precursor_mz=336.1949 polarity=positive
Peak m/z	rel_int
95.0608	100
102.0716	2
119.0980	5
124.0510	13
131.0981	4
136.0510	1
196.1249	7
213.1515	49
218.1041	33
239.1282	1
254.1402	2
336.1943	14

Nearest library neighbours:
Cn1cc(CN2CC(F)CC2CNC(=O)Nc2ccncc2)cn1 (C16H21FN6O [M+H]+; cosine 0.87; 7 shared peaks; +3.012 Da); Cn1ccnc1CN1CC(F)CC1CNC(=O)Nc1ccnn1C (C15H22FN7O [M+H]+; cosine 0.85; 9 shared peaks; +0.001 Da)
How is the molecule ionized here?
[M+H]+
What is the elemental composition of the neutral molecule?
C15H22FN7O
Connectivity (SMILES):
Cn1cc(CN2CC(F)CC2CNC(=O)Nc2ccnn2C)cn1
Instrument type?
Bruker timsTOF Pro 2
CE:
20 eV
Collision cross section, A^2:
180.4
